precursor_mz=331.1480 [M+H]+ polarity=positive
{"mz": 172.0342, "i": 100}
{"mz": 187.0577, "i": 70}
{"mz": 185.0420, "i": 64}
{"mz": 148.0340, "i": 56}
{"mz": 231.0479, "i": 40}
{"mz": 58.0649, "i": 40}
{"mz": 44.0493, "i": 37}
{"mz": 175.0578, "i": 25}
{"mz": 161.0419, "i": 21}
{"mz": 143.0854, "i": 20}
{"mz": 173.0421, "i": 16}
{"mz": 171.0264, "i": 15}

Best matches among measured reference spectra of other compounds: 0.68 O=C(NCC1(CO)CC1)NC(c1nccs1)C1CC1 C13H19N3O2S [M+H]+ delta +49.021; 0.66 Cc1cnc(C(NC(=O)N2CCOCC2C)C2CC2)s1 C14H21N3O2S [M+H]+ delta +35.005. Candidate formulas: C13H25F2O5P (-0.1 ppm), C18H22N2O2S (+1.6 ppm), C15H26ClF3S (+3.5 ppm); 29 CHNOPSFCl formulas within 5 ppm. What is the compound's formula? C18H22N2O2S. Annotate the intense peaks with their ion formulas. 231.0479 C13H11O2S+; 187.0577 C12H11S+; 185.0420 C12H9S+; 148.0340 C9H8S+; 58.0649 C3H8N+. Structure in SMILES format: CCOC(=O)C(C#N)(CCN(C)C)c1csc2ccc(C)cc12. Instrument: Orbitrap ID-X. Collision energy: NCE 60.
